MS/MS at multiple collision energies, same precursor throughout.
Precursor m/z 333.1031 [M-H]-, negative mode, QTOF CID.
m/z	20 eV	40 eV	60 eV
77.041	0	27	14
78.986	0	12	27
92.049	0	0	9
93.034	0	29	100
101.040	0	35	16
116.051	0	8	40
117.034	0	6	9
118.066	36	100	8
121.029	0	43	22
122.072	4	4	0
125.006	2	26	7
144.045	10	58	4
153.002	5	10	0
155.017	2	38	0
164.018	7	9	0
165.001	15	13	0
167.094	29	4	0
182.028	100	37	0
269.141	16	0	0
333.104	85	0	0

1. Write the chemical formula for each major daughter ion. 269.141 C15H17N4O-; 182.028 C8H8NO2S-; 167.094 C7H11N4O-; 165.001 C8H5O2S-; 155.017 C7H7O2S-; 144.045 C9H6NO-; 125.006 C6H5OS-; 118.066 C8H8N-
2. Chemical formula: C15H18N4O3S
3. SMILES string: Cc1c(CNC(=O)NC2CS(=O)(=O)c3ccccc32)cnn1C
